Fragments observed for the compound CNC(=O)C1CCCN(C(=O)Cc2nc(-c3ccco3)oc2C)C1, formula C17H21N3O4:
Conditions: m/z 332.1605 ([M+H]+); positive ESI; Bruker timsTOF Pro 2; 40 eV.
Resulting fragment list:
- x: 84.081; h: 29
- x: 94.030; h: 17
- x: 95.013; h: 12
- x: 97.029; h: 14
- x: 100.077; h: 2
- x: 112.077; h: 35
- x: 114.092; h: 15
- x: 125.108; h: 15
- x: 143.119; h: 33
- x: 162.056; h: 98
- x: 190.051; h: 100
Ion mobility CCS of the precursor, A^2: 174.8
